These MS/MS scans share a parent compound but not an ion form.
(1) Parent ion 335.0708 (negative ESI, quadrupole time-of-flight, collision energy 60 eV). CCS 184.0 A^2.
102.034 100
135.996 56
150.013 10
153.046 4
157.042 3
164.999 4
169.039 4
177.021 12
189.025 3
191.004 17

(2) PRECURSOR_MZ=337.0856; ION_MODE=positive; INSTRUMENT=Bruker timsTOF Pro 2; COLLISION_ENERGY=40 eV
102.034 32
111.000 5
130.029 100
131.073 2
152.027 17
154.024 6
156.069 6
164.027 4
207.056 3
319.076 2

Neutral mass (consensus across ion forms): 336.0781 from 335.0708 as [M-H]-; 336.0783 from 337.0856 as [M+H]+
formula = C18H13ClN4O
fragments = from the [M+H]+ precursor, 156.069 C10H8N2+, 130.029 C8H4NO+, 111.000 C6H4Cl+, 102.034 C7H4N+
name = N-[1-(4-chlorophenyl)-5-methyl-1H-pyrazol-4-yl]-3-cyanobenzamide
smiles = Cc1c(NC(=O)c2cccc(C#N)c2)cnn1-c1ccc(Cl)cc1
